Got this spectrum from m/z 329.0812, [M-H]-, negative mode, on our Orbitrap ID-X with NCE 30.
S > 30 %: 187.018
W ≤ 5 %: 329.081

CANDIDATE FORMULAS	C13H18N2O6S (-0.2 ppm), C8H19ClN6O4S (+2.3 ppm), C14H20ClN2O3P (-4.6 ppm); 39 CHNOPSFCl formulas within 5 ppm
FORMULA	C13H18N2O6S
RDBE	6
SMILES	COc1cncc(S(=O)(=O)NCC2(C(=O)O)CCOCC2)c1
